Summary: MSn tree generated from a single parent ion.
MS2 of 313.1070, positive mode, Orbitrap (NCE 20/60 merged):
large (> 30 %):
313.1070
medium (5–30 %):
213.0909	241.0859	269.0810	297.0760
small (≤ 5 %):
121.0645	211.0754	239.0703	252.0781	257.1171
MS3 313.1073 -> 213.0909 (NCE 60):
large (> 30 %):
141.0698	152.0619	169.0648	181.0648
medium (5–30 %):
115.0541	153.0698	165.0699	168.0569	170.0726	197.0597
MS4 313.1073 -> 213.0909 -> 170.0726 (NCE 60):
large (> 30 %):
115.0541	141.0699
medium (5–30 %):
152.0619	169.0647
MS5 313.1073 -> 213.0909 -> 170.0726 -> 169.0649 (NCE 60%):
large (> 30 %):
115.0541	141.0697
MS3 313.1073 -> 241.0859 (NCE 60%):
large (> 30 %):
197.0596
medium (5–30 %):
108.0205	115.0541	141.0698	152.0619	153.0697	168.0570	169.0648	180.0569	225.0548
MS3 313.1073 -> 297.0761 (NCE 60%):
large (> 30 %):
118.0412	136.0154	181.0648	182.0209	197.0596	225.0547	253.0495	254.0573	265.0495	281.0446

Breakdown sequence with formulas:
C18H17O5+ -(C3H4O2)-> C15H13O3+
C18H17O5+ -(CH4)-> C17H13O5+
1. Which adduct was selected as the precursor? [M+H]+
2. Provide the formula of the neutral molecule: C18H16O5
3. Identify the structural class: Isoflavonoids
4. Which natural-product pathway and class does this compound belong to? Shikimates and Phenylpropanoids / Isoflavonoids
5. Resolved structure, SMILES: COc1ccc(-c2coc3cc(OC)c(OC)cc3c2=O)cc1
6. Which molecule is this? 4',6,7-Trimethoxyisoflavone
7. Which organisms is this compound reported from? Myroxylon peruiferum
